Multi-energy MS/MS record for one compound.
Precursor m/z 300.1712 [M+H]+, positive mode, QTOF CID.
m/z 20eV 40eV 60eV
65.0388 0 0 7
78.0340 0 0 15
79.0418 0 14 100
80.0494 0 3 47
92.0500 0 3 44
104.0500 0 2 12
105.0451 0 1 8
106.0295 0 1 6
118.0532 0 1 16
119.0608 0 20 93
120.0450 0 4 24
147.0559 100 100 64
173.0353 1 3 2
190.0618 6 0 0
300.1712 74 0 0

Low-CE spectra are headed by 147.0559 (C8H7N2O+); high-CE spectra are headed by 79.0418 (C5H5N+).
What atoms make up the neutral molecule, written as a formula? C17H21N3O2
What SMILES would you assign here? CC1(C)CCC(NC(=O)c2cc(-c3ccncc3)on2)CC1
